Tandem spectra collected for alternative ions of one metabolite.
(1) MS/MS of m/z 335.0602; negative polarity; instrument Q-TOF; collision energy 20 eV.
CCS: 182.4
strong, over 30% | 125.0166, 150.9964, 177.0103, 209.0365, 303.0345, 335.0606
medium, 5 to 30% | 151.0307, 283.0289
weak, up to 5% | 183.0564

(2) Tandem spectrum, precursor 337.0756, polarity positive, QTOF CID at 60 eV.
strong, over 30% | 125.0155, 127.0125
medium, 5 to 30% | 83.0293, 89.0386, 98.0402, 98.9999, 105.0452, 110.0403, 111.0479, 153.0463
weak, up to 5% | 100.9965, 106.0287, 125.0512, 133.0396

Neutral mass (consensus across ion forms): 336.0675 from 335.0602 as [M-H]-, 336.0683 from 337.0756 as [M+H]+
Q: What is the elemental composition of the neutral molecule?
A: C16H14ClFN2O3
Q: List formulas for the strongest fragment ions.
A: from the [M-H]- precursor, 303.0345 C15H9ClFN2O2-, 209.0365 C9H6FN2O3-, 177.0103 C8H2FN2O2-, 125.0166 C7H6Cl-
Q: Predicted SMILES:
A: O=C(Cc1ccc(Cl)cc1)Nc1ccc(F)c(NC(=O)OC)c1
